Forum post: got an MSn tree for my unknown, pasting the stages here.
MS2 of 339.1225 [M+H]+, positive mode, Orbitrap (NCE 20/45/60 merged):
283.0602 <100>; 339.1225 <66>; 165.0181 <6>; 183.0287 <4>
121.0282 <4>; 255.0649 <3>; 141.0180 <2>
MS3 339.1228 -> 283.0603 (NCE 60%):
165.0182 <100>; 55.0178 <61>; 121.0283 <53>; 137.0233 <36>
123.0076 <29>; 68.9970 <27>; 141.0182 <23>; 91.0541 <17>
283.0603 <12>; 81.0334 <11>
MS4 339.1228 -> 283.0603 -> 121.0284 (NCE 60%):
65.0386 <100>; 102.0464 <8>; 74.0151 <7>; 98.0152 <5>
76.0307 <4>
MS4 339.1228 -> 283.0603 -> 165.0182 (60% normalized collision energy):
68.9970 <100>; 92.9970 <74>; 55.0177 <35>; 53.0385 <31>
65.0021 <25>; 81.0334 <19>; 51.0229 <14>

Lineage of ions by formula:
C20H19O5+ -(C4H8)-> C16H11O5+
FORMULA	C20H18O5
NP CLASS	Shikimates and Phenylpropanoids; Isoflavonoids
SMILES	CC1(C)CCc2c(cc3occ(-c4ccc(O)cc4)c(=O)c3c2O)O1
NAME	Dihydroalpinumisoflavone
MAIN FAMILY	Fabaceae
